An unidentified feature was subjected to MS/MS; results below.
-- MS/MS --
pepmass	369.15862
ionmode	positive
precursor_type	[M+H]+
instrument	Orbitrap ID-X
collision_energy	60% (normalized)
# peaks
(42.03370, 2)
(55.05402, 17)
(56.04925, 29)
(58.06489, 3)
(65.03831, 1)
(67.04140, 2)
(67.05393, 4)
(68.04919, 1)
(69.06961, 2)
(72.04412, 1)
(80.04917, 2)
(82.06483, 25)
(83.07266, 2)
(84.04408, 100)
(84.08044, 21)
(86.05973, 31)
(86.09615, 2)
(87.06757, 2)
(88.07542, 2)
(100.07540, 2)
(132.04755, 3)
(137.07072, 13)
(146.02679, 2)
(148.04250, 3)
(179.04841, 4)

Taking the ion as [M+H]+, the neutral mass is 369.15862 - 1.0073 = 368.1513 Da.
Elemental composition C16H24N4O4S (-1.3 ppm, RDBE 7), picked from 40 formulas within 5 ppm.
Assigned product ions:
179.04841 C5H11N2O3S+, loss of C11H14N2O
137.07072 C7H9N2O+, loss of C9H16N2O3S
86.05973 C4H8NO+, loss of C12H17N3O3S
84.08044 C5H10N+, loss of C11H15N3O4S
84.04408 C4H6NO+, loss of C12H19N3O3S
82.06483 C5H8N+, loss of C11H17N3O4S
67.05393 C5H7+, loss of C11H18N4O4S
56.04925 C3H6N+, loss of C13H19N3O4S
55.05402 C4H7+, loss of C12H18N4O4S
The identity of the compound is O=S(=O)(N1CCOCC1)N1CCC(COc2ccc(C3CC3)nn2)C1, formula C16H24N4O4S.
